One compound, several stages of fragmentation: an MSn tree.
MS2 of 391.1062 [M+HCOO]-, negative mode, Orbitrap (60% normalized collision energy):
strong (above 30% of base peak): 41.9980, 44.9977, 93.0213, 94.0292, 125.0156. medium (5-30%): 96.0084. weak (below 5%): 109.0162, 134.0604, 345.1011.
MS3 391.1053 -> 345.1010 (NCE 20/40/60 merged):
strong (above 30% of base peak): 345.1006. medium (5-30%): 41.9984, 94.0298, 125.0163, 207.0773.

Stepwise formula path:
C19H20ClN2O5- -(CH2O2)-> C18H18ClN2O3-
1. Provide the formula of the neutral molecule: C18H19ClN2O3
2. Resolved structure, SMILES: O=C(NCCc1ccc(Cl)cc1)c1ccnc(OC2CCOC2)c1
